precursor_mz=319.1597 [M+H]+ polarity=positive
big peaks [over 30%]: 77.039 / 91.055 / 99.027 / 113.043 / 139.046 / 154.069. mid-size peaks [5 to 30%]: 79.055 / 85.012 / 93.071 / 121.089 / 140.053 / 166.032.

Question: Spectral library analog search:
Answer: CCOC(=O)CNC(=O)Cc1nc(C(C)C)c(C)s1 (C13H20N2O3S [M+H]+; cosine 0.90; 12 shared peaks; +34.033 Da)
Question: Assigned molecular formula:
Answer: C16H22N4OS
Question: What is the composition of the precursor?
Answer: C16H23N4OS+
Question: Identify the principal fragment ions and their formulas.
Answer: 139.046 C7H9NS+; 91.055 C7H7+; 77.039 C6H5+
Question: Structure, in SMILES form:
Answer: C#CCCC1(CCNC(=O)Cc2nc(C(C)C)c(C)s2)N=N1
Question: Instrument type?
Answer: Bruker timsTOF Pro 2
Question: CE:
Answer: 60 eV
Question: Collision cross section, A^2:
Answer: 178.0
